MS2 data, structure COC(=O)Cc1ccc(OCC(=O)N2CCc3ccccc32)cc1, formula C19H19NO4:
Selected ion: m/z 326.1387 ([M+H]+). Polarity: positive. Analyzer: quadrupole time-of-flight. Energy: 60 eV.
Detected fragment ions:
132.082 / 0.17 "C9H10N+"
118.066 / 1.00 "C8H8N+"
117.058 / 0.12 "C8H7N+"
115.055 / 0.03
105.071 / 0.03 "C8H9+"
91.055 / 0.28 "C7H7+"
89.039 / 0.06 "C7H5+"
77.039 / 0.03 "C6H5+"
CCS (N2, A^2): 186.1
